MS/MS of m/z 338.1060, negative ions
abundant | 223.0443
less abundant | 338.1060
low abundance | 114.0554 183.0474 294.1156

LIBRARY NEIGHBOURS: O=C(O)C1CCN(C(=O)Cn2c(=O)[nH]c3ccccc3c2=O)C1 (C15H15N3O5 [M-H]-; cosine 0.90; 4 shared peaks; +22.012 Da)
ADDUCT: [M-H]-
NEUTRAL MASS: 339.1140
FORMULA: C16H21NO5S
FRAGMENTS: 223.0443 C11H11O3S-
GROUPS: carboxylic acid; amide; sulfone; benzene ring; pyrrolidine
SMILES: O=C(O)C1CCCN1C(=O)CS(=O)(=O)CCCc1ccccc1
INSTRUMENT: Bruker timsTOF Pro 2
COLLISION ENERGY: 20 eV
CCS: 188.4
